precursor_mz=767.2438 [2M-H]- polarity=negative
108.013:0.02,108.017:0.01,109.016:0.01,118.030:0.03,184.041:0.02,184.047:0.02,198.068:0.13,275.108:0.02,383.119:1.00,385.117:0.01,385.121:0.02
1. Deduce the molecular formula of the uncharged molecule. C19H20N4O3S
2. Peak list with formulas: 198.068 C11H8N3O-, 118.030 C7H4NO-
3. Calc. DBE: 12
4. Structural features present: amide, sulfonamide, benzene ring, imidazole
5. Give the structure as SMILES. c1c(C(=O)Nc2cccc(Cn3ccnc3)c2)cccc1S(=O)(=O)NCC
6. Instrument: Bruker timsTOF Pro 2
7. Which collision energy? 60 eV
8. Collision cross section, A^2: 274.5
